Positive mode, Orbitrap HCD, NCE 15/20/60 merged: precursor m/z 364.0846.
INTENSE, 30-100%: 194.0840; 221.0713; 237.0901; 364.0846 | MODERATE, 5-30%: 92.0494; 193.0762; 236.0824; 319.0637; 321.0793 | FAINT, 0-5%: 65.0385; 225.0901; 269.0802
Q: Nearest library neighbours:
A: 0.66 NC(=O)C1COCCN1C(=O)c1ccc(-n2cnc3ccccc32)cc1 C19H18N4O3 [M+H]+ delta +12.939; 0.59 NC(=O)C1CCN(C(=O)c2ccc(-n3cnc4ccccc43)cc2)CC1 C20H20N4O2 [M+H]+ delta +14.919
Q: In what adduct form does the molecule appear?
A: [M+H]+
Q: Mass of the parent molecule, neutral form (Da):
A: 363.0775
Q: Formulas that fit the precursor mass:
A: C12H24Cl2FN3S2 (+0.1 ppm), C20H14ClN3O2 (-0.4 ppm), C12H20F3NO4S2 (-3.5 ppm), C14H18FNO7S (-4.1 ppm), C21H9N5O2 (+4.7 ppm); 54 CHNOPSFCl formulas within 5 ppm
Q: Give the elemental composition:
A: C20H14ClN3O2
Q: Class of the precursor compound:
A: Benzimidazoles / Phenylbenzimidazoles
Q: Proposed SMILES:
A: NC(=O)c1ccc2nc(-c3ccc(Oc4ccc(Cl)cc4)cc3)[nH]c2c1
